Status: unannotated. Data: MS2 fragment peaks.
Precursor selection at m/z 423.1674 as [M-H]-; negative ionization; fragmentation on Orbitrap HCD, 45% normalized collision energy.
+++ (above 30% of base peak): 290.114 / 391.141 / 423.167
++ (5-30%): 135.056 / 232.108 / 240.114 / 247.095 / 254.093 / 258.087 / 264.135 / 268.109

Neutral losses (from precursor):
CH4O (methanol) to 391.141
Q: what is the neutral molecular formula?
C22H24N4O5
Q: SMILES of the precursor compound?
COC(=O)C1CCN(C(=O)c2cn(C)c3c(=O)n(Cc4ccccc4)c(=O)[nH]c23)CC1
